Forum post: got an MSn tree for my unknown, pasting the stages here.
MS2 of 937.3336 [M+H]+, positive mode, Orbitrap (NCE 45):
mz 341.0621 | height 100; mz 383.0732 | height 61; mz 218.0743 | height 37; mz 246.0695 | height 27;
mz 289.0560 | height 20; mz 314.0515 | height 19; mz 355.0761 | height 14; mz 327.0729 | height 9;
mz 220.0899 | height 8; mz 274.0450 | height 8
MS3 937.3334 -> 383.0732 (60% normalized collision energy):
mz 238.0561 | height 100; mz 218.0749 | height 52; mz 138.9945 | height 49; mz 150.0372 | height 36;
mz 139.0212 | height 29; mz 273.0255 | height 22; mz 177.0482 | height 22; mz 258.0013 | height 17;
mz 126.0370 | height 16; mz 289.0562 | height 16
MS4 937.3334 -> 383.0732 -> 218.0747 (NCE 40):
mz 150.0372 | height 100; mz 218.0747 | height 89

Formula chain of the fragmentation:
C48H55Cl2N10O2S2+ -(C29H39ClN6OS)-> C19H16ClN4OS+
Molecular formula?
C48H54Cl2N10O2S2
What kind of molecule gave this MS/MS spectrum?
Thienodiazepines
Which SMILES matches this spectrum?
Cc1sc2c(c1C)C(c1ccc(Cl)cc1)=NC(CC(=O)NCCCCCCCCCCNC(=O)CC1N=C(c3ccc(Cl)cc3)c3c(sc(C)c3C)-n3c(C)nnc31)c1nnc(C)n1-2
